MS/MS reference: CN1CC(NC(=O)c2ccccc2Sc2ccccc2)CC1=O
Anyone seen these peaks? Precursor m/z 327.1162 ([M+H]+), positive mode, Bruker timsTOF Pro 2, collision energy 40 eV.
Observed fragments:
98.060(20)
184.035(18)
213.038(100)
Collision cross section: 172.0
